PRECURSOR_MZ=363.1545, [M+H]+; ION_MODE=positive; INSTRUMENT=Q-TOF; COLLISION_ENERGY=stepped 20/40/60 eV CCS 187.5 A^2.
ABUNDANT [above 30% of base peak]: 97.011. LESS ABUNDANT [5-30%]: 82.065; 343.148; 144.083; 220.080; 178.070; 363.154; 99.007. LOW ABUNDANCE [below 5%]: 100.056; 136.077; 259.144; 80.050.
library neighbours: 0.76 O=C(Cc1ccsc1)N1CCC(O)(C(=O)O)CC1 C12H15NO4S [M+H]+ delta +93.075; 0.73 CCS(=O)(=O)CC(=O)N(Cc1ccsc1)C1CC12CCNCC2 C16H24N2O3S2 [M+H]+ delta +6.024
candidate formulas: C19H23FN2O2S (+2.2 ppm), C11H20ClFN10O (-6.0 ppm), C12H26ClF2N4O2P (+6.1 ppm), C24H23ClO (+9.6 ppm); 92 CHNOPSFCl formulas within 10 ppm
formula: C19H23FN2O2S
precursor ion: C19H24FN2O2S+
neutral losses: FH (hydrogen fluoride) to 343.148
smiles: COc1ccc(N(Cc2cccs2)C(=O)CC2CCNCC2F)cc1
